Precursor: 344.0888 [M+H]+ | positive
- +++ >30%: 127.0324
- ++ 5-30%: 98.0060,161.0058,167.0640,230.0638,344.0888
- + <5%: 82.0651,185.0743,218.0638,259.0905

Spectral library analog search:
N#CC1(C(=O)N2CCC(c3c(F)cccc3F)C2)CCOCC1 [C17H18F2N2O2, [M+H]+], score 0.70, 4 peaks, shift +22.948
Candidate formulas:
C9H10F5N7O2 (-0.3 ppm), C17H17N3OS2 (+0.6 ppm), C16H19ClFNO2S (+1.8 ppm), C12H12F3N7S (-3.4 ppm); 42 CHNOPSFCl formulas within 5 ppm
MolecularFormula:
C17H17N3OS2
2D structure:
O=C(NCC1CCN1Cc1nccs1)c1csc2ccccc12
MS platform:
Orbitrap ID-X
Which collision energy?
NCE 20
